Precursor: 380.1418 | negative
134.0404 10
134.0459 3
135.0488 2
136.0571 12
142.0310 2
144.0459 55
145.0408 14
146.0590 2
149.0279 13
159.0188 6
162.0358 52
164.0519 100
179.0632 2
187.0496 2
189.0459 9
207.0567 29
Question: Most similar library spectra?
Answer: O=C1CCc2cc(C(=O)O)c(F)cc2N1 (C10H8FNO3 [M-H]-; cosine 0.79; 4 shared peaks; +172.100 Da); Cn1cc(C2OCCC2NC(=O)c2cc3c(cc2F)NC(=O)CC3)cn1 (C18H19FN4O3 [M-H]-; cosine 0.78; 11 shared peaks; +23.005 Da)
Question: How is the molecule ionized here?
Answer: [M-H]-
Question: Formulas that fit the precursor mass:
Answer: C21H20FN3O3 (+0.5 ppm), C15H26Cl2FN5O (-2.0 ppm), C13H24FN5O5S (+2.3 ppm), C14H25FN3O6P (+6.8 ppm), C11H24ClN9O2S (+7.5 ppm); 98 CHNOPSFCl formulas within 10 ppm
Question: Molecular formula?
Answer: C21H20FN3O3
Question: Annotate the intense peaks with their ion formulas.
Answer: 164.0519 C9H7FNO-; 162.0358 C9H5FNO-; 159.0188 C8H3N2O2-; 149.0279 C8H4FNO-; 145.0408 C8H5N2O-; 144.0459 C9H6NO-; 136.0571 C8H7FN-; 134.0404 C8H5FN-
Question: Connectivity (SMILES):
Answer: O=C1CCc2cc(C(=O)NC3CCC(=O)NC3c3ccccc3)c(F)cc2N1
Question: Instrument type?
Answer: Bruker timsTOF Pro 2
Question: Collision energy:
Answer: 60 eV
Question: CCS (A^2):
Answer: 199.2
